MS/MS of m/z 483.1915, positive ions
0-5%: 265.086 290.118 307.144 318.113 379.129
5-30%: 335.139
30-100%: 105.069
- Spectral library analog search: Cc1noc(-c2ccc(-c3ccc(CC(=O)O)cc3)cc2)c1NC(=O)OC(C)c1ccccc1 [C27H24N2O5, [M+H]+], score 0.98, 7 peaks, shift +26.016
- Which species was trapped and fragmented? [M+H]+
- Mass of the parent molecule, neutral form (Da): 482.1842
- Candidate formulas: C29H26N2O5 (+0.1 ppm), C13H32ClFN8O6S (+0.9 ppm), C18H27F4N6O3P (+4.9 ppm); 153 CHNOPSFCl formulas within 5 ppm
- Suggest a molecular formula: C29H26N2O5
- Annotated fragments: 379.129 C21H19N2O5+, 335.139 C20H19N2O3+, 307.144 C19H19N2O2+, 105.069 C8H9+
- Compute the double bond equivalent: 18
- Output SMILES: Cc1noc(-c2ccc(-c3ccc(C4(C(=O)O)CC4)cc3)cc2)c1NC(=O)OC(C)c1ccccc1
- MS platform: Orbitrap ID-X
- CE: NCE 20
